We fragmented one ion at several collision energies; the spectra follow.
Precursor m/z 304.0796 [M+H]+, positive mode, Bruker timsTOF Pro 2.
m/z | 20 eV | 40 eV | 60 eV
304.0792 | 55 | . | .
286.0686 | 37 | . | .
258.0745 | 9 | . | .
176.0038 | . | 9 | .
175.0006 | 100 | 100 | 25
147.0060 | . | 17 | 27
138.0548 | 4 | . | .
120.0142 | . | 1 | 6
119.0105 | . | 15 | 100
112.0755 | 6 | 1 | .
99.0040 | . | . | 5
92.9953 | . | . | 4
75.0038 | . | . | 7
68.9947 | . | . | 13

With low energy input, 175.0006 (C7H2F3O2+) is the prominent product ion; with high energy input, 119.0105 (C5H2F3+) is.
Major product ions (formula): 286.0686 C13H11F3NO3+; 175.0006 C7H2F3O2+; 147.0060 C6H2F3O+; 119.0105 C5H2F3+. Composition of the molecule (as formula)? C13H12F3NO4. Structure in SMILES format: CC1CN(C(=O)c2cc(F)c(F)c(O)c2F)CC1C(=O)O.
